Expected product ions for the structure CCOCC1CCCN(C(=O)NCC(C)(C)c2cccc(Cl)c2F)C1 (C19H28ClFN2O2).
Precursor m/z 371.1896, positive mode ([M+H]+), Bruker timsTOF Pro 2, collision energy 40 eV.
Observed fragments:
88.040:2 96.082:6 98.097:100 116.072:9 124.076:9 126.092:12 142.087:10 143.007:14 144.139:95 170.119:3
